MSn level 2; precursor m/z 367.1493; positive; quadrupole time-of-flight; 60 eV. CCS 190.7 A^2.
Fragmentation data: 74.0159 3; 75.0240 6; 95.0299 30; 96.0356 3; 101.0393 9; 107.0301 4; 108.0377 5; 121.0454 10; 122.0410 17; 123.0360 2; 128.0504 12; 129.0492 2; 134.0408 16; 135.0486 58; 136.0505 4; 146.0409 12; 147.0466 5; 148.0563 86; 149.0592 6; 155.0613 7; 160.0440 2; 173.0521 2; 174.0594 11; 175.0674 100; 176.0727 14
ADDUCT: [M+H]+
FORMULA: C18H23FN2O3S
GROUPS: alcohol; benzene ring; pyrazole; aryl fluoride
SMILES: O=S(=O)(Cc1ccn(-c2ccc(F)cc2)n1)CC(O)C1CCCCC1
